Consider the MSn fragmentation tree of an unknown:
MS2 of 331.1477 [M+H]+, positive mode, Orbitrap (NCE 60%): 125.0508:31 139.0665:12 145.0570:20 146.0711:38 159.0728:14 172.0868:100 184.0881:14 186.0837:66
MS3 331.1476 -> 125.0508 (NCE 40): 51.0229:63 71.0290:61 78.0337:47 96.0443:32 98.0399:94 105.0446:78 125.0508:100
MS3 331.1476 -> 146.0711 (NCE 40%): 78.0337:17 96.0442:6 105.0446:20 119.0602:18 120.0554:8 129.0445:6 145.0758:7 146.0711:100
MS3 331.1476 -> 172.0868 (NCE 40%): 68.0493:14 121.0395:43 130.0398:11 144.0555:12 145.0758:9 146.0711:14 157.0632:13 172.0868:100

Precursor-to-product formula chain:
C16H17F2N6+ -(C10H11FN4)-> C6H6FN2+
C16H17F2N6+ -(C8H9F2N3)-> C8H8N3+
C16H17F2N6+ -(C6H7F2N3)-> C10H10N3+
{"formula": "C16H16F2N6", "smiles": "Cc1nc(C(F)F)cc(N2CCN(c3ncccc3C#N)CC2)n1"}
